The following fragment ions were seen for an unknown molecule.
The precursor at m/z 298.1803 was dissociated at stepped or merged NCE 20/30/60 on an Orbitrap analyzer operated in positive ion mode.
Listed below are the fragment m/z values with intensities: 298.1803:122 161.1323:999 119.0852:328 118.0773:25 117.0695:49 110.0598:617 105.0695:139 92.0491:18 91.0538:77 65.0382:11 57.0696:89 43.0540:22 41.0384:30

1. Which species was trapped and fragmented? [M+H]+
2. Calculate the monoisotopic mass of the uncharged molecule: 297.1729
3. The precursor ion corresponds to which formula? C19H24NO2+
4. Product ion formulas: 161.1323 C12H17+, 119.0852 C9H11+, 110.0598 C6H8NO+, 105.0695 C8H9+, 57.0696 C4H9+
5. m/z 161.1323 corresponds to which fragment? C12H17+
6. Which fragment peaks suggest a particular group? 91.0538 = benzyl/tropylium, 57.0696 = butyl cation
7. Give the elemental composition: C19H23NO2
8. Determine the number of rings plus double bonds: 9
9. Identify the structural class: Lipids and lipid-like molecules > Prenol lipids > Monoterpenoids
10. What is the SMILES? CC(C)Cc1ccc(C(C)C(=O)OCc2ccccn2)cc1
11. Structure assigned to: ibuprofen piconol
